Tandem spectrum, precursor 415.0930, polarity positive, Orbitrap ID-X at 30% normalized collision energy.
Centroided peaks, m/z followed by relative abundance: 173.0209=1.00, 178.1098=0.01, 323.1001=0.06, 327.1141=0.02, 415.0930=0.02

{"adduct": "[M+H]+", "formula": "C18H17F3N2O4S", "rdbe": "10", "smiles": "COc1ccc(N2CCCS2(=O)=O)cc1NC(=O)c1cccc(C(F)(F)F)c1"}
